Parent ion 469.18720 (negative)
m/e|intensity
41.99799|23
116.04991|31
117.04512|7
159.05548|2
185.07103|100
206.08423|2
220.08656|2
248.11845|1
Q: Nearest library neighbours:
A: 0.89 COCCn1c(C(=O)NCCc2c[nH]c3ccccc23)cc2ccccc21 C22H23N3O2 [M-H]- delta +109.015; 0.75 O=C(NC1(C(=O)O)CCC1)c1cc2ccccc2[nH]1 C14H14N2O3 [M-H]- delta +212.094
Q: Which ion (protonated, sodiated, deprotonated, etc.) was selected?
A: [M+HCOO]-
Q: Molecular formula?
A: C26H24N4O2
Q: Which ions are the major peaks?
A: 185.07103 C11H9N2O-, 116.04991 C8H6N-, 41.99799 CNO-
Q: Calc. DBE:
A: 17
Q: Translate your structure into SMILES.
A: COCCn1c(C(=O)NC(c2ccccc2)c2nc3ccccc3[nH]2)cc2ccccc21
Q: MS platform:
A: Orbitrap ID-X
Q: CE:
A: NCE 60
